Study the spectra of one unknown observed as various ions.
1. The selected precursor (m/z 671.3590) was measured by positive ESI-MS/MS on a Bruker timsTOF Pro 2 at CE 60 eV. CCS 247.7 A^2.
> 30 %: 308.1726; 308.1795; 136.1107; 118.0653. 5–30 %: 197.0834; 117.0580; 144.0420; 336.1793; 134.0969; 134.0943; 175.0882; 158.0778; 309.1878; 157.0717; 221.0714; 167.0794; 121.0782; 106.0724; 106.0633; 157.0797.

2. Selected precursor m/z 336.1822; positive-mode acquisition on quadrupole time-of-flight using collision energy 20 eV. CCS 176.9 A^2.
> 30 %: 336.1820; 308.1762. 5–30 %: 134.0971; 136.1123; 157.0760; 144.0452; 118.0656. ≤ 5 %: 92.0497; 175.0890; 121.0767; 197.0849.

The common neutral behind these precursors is 335.1759 from 671.3590 as [2M+H]+; 335.1749 from 336.1822 as [M+H]+.
Q: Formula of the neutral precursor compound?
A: C19H21N5O
Q: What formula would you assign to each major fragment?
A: from the [M+H]+ precursor, 157.0760 C10H9N2+; 136.1123 C9H14N+; 134.0971 C9H12N+; 118.0656 C8H8N+; 92.0497 C6H6N+
Q: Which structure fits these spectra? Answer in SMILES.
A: CC(C)C(c1cccnc1)N(C)C(=O)c1cccc(-n2ccnn2)c1
